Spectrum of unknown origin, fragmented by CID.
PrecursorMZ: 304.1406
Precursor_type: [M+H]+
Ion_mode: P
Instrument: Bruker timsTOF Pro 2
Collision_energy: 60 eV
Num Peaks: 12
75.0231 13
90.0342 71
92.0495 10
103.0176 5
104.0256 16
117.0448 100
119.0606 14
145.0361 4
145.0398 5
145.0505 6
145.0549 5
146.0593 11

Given [M+H]+, one obtains M = 304.1406 - 1.0073 = 303.1333 Da.
Q: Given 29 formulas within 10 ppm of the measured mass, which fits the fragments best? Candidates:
C14H17N5O3 +0.6 ppm, 98%
C12H19F2N5S +1.3 ppm, 96%
C12H14FN9 -7.6 ppm, 98%
C14H17F4N3 -8.4 ppm, 96%
Fragment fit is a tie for C14H17N5O3 and C12H14FN9. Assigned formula C14H17N5O3 (+0.6 ppm, RDBE 9).
The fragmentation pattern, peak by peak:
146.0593 C9H8NO+, loss of C5H10N4O2
145.0505 C7H5N4+, loss of C7H13NO3
92.0495 C6H6N+, loss of C8H12N4O3
90.0342 C6H4N+, loss of C8H14N4O3
75.0231 C6H3+, loss of C8H15N5O3
Explained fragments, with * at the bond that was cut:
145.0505 *c1ccc(-n2cnnn2)cc1
75.0231 *c1ccc(*)cc1
Answer: C14H17N5O3, CC(C)CC(NC(=O)c1ccc(-n2cnnn2)cc1)C(=O)O
